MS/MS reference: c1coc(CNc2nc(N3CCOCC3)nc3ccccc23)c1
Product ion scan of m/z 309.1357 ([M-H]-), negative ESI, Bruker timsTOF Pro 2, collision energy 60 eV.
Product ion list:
WEAK: m/z 94.032 [C5H4NO-] / 167.064 / 171.069 [C9H7N4-] / 172.087 [C10H10N3-] / 173.084 [C9H9N4-] / 184.089 [C11H10N3-] / 199.101 [C11H11N4-] / 211.101 [C12H11N4-] / 265.110 [C15H13N4O-]
MEDIUM: m/z 183.066 [C10H7N4-] / 185.083 [C10H9N4-]
STRONG: m/z 117.045 / 142.041 [C8H4N3-]
CCS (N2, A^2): 177.2
